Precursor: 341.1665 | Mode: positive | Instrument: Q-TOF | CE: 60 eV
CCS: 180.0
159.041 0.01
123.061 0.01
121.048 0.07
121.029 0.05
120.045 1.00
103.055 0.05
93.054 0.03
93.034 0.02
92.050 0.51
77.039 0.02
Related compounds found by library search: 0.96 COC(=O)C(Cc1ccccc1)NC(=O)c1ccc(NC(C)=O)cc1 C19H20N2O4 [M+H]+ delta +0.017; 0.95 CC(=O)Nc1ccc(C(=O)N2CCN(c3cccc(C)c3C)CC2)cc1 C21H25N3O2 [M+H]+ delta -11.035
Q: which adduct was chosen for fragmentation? [M+H]+
From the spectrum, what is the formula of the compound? C20H21FN2O2
Ion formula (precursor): C20H22FN2O2+
Which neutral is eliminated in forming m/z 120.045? C13H16FNO
Anyone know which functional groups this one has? amide; benzene ring; aryl fluoride
Connectivity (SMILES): C(=O)(c1ccc(NC(C)=O)cc1)N(CCc1cccc(F)c1)C1CC1
